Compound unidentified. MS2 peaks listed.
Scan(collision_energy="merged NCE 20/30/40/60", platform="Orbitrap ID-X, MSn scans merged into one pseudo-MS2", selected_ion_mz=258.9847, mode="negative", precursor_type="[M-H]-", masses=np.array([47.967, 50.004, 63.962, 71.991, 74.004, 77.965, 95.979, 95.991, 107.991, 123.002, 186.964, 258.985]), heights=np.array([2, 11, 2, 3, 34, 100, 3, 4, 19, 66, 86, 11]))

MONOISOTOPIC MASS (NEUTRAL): 259.9925
Write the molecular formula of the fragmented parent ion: C8H7N2O4S2-
Top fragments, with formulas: 186.964 C5H3N2O2S2-; 107.991 C5H2NS-; 77.965 NO2S-; 50.004 C3N-
How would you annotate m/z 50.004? C3N-
Loss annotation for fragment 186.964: C3H4O2
So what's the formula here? C8H8N2O4S2
Equivalents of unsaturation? 6
What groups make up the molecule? carboxylic acid; nitrile; sulfonamide; thiophene
Structure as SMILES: C(=O)(O)CCNS(=O)(=O)c1ccsc1C#N
